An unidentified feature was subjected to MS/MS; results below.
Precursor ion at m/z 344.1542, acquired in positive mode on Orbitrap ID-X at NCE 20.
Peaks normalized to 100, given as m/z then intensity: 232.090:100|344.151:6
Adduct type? [M+H]+
Predicted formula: C17H21N5OS
Can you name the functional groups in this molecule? tertiary amine; benzene ring; piperazine
Please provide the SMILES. CC(C)c1noc(CN2CCN(c3nsc4ccccc34)CC2)n1
Name: 3-(4-{[3-(propan-2-yl)-1,2,4-oxadiazol-5-yl]methyl}piperazin-1-yl)-1,2-benzothiazole
